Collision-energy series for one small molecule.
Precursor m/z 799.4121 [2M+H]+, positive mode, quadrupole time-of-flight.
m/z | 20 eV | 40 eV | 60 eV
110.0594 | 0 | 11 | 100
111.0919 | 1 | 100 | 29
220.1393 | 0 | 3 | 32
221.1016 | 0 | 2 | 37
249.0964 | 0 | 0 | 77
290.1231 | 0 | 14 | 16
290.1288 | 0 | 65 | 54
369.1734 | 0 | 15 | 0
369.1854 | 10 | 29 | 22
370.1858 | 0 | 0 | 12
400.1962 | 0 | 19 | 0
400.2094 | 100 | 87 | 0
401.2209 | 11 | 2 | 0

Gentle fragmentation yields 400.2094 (C19H26N7O3+) as the main ion, while stronger fragmentation makes 110.0594 (C6H8NO+) the main ion.
- Assigned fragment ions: 400.2094 C19H26N7O3+, 111.0919 C6H11N2+, 110.0594 C6H8NO+
- Provide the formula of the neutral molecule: C19H25N7O3
- Suggested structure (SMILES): Cc1nn(C)c(C)c1C1C(CNc2c(C#N)c(=O)n(C)c(=O)n2C)CC(=O)N1C
